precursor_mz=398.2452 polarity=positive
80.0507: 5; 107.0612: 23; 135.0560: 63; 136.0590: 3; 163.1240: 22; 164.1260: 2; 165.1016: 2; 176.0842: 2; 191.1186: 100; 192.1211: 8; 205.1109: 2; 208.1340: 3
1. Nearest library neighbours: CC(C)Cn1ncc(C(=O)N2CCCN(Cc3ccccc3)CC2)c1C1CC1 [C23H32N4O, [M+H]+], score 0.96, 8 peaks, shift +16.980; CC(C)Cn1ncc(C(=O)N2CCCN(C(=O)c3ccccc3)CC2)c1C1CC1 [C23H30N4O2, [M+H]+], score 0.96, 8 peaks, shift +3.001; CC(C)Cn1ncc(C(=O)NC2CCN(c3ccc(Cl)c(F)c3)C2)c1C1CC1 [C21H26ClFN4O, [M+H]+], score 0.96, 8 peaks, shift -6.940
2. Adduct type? [M+H]+
3. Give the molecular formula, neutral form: C23H31N3O3
4. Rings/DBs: 10
5. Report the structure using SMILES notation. COc1cc(OC)cc(C2CCN(C(=O)c3cnn(CC(C)C)c3C3CC3)C2)c1
6. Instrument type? Bruker timsTOF Pro 2
7. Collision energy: 40 eV
8. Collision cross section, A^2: 203.6
